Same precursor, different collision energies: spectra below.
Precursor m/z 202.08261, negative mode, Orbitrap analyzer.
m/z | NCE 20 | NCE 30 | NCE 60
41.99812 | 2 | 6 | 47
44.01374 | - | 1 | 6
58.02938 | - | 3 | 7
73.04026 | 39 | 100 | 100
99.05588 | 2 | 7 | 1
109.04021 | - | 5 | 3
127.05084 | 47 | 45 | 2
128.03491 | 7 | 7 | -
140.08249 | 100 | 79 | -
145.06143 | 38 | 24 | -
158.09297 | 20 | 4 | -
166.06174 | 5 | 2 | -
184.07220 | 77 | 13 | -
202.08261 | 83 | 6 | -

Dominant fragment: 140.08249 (C6H10N3O-) at low energy, 73.04026 (C2H5N2O-) at high energy.
Q: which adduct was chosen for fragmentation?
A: [M-H]-
Q: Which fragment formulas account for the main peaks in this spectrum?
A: 184.07220 C7H10N3O3-, 158.09297 C6H12N3O2-, 145.06143 C5H9N2O3-, 140.08249 C6H10N3O-, 127.05084 C5H7N2O2-, 73.04026 C2H5N2O-, 41.99812 CNO-
Q: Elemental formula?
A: C7H13N3O4
Q: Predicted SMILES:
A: NCC(=O)NC(CCC(N)=O)C(=O)O
Q: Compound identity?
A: Glycyl-l-glutamine
